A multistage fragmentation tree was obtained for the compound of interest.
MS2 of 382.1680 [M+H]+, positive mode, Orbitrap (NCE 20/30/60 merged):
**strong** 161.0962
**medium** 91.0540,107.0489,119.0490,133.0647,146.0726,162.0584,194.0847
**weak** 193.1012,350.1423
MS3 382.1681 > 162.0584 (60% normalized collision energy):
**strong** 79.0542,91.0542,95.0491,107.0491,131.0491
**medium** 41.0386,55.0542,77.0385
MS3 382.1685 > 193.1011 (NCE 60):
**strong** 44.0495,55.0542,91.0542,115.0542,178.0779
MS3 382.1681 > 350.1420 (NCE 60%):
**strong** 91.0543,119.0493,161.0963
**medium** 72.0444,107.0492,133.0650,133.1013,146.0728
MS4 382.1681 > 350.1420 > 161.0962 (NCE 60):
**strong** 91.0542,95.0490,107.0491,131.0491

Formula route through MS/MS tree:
C19H28NO5S+ -(C13H16O3)-> C6H12NO2S+
C19H28NO5S+ -(CH4O)-> C18H24NO4S+ -(C7H11NO3S)-> C11H13O+
Which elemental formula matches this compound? C19H27NO5S. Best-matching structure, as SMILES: COCCN(C(=O)C1CC(C)(C)Oc2ccccc21)C1CCS(=O)(=O)C1.
